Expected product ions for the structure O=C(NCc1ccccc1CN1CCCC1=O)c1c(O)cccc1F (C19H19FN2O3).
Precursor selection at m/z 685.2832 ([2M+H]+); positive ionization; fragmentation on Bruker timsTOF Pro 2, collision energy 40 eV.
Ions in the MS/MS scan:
105.069 7, 120.082 7, 188.107 37, 205.135 6, 343.145 100
Ion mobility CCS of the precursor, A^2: 242.5
